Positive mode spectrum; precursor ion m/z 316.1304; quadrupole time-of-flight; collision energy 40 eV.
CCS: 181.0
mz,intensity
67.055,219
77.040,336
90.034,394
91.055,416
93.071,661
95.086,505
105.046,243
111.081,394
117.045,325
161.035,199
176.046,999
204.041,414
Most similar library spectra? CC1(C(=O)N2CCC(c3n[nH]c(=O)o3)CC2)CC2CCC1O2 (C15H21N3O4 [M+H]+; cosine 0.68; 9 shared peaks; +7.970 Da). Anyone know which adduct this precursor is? [M+H]+. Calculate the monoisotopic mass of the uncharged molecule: 315.1219. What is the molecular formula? C16H17N3O4. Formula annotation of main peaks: 176.046 C8H6N3O2+, 95.086 C7H11+, 93.071 C7H9+. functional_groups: amide; benzene ring. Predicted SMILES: CC1(C(=O)Nc2cccc(-c3noc(=O)[nH]3)c2)CC2CCC1O2.
